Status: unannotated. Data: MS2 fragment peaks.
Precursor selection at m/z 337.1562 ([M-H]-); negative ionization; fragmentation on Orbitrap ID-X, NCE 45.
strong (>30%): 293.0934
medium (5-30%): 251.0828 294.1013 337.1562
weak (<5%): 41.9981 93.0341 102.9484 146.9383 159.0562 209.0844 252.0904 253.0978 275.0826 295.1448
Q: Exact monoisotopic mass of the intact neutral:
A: 338.1630
Q: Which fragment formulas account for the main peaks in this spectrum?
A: 294.1013 C17H14N2O3-, 293.0934 C17H13N2O3-, 252.0904 C15H12N2O2-, 251.0828 C15H11N2O2-, 209.0844 C14H11NO-
Q: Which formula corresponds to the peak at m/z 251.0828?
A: C15H11N2O2-
Q: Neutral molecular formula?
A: C20H22N2O3
Q: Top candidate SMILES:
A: CC(=O)N1CCc2ccc(NC(=O)c3ccc(OC(C)C)cc3)cc21
Q: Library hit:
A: N-(1-acetyl-2,3-dihydro-1H-indol-6-yl)-4-(propan-2-yloxy)benzamide
